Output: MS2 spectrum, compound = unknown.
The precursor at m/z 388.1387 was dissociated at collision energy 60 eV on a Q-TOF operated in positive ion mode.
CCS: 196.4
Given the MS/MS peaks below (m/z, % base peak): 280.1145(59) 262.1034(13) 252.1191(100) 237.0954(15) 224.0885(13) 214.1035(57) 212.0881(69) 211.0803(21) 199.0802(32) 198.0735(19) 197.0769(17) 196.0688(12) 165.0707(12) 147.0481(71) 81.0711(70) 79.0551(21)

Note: [M+H]+ assumed; M = 388.1387 - 1.0073 = 387.1314 Da.
10 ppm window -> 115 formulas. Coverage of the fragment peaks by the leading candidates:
C12H25N3O9S +0.7 ppm, 100%
C16H17F4N5O2 -1.1 ppm, 100%
C19H16F3N5O +1.9 ppm, 100%
C21H22FNO3S +2.5 ppm, 100%
Both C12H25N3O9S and C21H22FNO3S rationalize the MS/MS pattern to the same extent, and the correct formula is C21H22FNO3S (+2.5 ppm, RDBE 11).
Proposed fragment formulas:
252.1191 C17H15FN+, loss of C4H8O3S
224.0885 C15H11FN+, loss of C6H12O3S
214.1035 C14H13FN+, loss of C7H10O3S
212.0881 C14H11FN+, loss of C7H12O3S
197.0769 C14H10F+, loss of C7H13NO3S
147.0481 C6H11O2S+, loss of C15H12FNO
81.0711 C6H9+, loss of C15H14FNO3S
Substructure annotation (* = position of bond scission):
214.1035 *N1CCc2cc(-c3cccc(F)c3)ccc21
212.0881 *N1CCc2cc(-c3cccc(F)c3)ccc21
197.0769 *CCc1cc(-c2cccc(F)c2)ccc1*
147.0481 *CC1CCCS(=O)(=O)C1
Thus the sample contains 3-{2-[5-(3-fluorophenyl)-2,3-dihydro-1H-indol-1-yl]-2-oxoethyl}-1lambda6-thiane-1,1-dione (C21H22FNO3S), drawn as O=C(CC1CCCS(=O)(=O)C1)N1CCc2cc(-c3cccc(F)c3)ccc21.
